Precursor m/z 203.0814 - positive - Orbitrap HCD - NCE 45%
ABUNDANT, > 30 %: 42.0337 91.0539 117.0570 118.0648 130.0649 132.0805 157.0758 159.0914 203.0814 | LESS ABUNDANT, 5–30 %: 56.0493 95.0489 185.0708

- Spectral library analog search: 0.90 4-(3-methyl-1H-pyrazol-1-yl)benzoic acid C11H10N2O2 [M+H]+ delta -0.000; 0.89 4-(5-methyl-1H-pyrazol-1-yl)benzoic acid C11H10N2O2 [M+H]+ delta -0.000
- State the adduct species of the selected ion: [M+H]+
- Monoisotopic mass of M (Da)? 202.0742
- Elemental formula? C11H10N2O2
- Top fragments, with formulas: 185.0708 C11H9N2O+, 159.0914 C10H11N2+, 157.0758 C10H9N2+, 95.0489 C6H7O+
- What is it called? 3-(1-methyl-1H-pyrazol-4-yl)benzoic acid
- Proposed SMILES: Cn1cc(-c2cccc(C(=O)O)c2)cn1
